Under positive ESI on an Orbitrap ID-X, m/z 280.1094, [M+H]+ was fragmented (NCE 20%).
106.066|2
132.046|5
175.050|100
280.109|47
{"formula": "C13H14FN3O3", "fragments": "175.050 C9H7N2O2+, 132.046 C5H7FNO2+", "groups": "amide; alcohol; methoxy; pyridine; pyrazole", "smiles": "COc1cccc2c(C(=O)N3CC(F)(CO)C3)cnn12"}
